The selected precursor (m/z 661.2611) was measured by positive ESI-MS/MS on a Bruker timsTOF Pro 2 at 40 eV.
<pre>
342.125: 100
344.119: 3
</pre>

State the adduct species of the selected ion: [2M+Na]+
exact_mass_neutral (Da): 319.1354
Elemental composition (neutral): C16H21N3O2S
What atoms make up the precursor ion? C32H42N6NaO4S2+
